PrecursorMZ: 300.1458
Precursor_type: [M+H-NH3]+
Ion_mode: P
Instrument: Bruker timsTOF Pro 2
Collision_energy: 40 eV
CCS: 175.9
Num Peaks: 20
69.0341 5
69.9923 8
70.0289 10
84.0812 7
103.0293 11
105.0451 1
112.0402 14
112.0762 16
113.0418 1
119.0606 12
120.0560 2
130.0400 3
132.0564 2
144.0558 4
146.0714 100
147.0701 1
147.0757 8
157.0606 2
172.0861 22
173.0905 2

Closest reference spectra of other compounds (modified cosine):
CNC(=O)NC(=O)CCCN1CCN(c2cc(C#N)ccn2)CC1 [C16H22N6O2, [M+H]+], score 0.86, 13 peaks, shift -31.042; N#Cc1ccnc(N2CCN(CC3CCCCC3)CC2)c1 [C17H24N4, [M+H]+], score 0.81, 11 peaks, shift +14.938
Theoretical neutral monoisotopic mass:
316.1648
State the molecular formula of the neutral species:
C15H20N6O2
Major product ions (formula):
172.0861 C10H10N3+; 146.0714 C8H8N3+; 112.0762 C6H10NO+
What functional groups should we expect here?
amide, imide, tertiary amine, nitrile, urea, pyridine, piperazine
Structure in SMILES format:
N#Cc1ccnc(N2CCN(CCCC(=O)NC(N)=O)CC2)c1
